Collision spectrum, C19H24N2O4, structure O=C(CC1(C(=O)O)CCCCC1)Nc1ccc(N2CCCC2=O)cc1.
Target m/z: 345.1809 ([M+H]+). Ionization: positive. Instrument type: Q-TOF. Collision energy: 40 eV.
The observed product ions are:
- W (below 5%): 132.082 [C9H10N+] / 81.070 [C6H9+]
- M (5-30%): 299.176 [C18H23N2O2+] / 257.165 [C16H21N2O+] / 219.114 [C12H15N2O2+] / 97.102 [C7H13+]
- S (above 30% of base peak): 175.087 [C10H11N2O+] / 203.082 [C11H11N2O2+] / 177.103 [C10H13N2O+]
Collision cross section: 188.2
